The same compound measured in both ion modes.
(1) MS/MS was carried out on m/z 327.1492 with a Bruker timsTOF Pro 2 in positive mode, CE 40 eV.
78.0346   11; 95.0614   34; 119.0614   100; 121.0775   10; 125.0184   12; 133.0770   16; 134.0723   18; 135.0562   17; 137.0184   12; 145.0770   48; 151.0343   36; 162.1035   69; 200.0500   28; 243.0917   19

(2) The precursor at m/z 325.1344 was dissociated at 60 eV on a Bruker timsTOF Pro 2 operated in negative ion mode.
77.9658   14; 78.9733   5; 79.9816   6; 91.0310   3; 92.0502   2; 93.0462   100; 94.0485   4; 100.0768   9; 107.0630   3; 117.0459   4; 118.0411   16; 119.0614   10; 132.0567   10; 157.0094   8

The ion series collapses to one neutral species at 326.1419 from 327.1492 as [M+H]+; 326.1417 from 325.1344 as [M-H]-.
Formula	C14H22N4O3S
Fragments	from the [M+H]+ precursor, 162.1035 C9H12N3+, 151.0343 C7H7N2S+, 145.0770 C9H9N2+, 119.0614 C7H7N2+, 95.0614 C5H7N2+
Smiles	CC(C)(C)C(=O)N1CCN(c2ncccc2S(N)(=O)=O)CC1
